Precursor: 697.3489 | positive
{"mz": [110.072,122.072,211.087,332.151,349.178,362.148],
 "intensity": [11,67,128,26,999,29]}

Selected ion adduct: [2M+H]+
Computed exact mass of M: 348.1699
Top-ranked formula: C19H20N6O
Resolved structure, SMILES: O=C(NCc1nnc2n1CCC2)c1cc(C2CC2)nn1-c1ccccc1
MS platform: Bruker timsTOF Pro 2
Energy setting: stepped 20/40/60 eV
Collision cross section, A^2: 249.3
